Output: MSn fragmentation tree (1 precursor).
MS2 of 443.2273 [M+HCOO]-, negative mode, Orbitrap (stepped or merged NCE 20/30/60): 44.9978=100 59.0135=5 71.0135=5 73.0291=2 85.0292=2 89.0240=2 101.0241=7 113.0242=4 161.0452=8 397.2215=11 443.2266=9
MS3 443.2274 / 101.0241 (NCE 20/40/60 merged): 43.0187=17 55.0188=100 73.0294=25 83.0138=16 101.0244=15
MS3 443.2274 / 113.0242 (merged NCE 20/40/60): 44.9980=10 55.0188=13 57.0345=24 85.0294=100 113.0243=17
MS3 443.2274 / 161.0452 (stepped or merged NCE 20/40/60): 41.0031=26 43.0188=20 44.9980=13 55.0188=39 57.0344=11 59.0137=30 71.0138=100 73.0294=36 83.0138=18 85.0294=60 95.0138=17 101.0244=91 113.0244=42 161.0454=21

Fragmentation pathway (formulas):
C22H35O9-, minus C18H30O6 gives C4H5O3-
C22H35O9-, minus C17H30O6 gives C5H5O3-
C22H35O9-, minus C16H26O4 gives C6H9O5-
- So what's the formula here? C21H34O7
- Structure, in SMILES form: CC1=CC2C(CC1OC1OC(CO)C(O)C(O)C1O)C(C)CC(=O)C2C(C)C
